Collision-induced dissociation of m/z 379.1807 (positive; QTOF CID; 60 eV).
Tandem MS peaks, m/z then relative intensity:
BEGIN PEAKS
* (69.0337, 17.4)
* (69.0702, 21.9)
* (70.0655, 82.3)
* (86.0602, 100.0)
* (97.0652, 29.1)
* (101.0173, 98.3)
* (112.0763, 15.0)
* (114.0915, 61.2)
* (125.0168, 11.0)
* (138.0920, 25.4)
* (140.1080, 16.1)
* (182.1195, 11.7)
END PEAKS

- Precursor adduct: [M+H]+
- So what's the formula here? C18H26N4O3S
- Propose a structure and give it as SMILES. CC(CC(=O)N1CCCC1C(=O)Nc1nccs1)NC(=O)C1CCCC1
